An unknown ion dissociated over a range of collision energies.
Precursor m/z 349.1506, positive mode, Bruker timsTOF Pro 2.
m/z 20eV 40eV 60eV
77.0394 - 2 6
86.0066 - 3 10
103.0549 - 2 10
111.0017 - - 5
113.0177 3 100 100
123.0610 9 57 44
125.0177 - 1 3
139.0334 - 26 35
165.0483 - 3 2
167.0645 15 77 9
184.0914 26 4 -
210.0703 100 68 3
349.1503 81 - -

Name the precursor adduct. [M+H]+. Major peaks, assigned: 210.0703 C9H12N3OS+; 123.0610 C8H8F+. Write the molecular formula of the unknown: C17H21FN4OS. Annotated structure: Cc1ccc(CNC(=O)NC2CCN(c3nccs3)CC2)cc1F.
